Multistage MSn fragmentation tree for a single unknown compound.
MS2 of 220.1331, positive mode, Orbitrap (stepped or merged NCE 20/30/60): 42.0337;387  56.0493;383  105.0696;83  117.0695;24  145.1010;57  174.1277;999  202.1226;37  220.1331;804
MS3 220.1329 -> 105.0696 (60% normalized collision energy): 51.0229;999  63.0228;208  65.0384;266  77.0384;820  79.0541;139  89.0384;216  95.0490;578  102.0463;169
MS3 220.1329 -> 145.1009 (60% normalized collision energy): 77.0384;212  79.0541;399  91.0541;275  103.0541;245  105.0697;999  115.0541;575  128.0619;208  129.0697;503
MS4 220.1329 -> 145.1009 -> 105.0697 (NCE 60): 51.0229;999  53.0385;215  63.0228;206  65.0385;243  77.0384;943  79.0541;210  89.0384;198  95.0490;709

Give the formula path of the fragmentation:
C13H18NO2+ -(C5H9NO2)-> C8H9+
C13H18NO2+ -(C2H5NO2)-> C11H13+ -(C3H4)-> C8H9+
Adduct: [M+H]+
Formula: C13H17NO2
Smiles: Cc1cccc(C2(C(=O)O)CCNCC2)c1
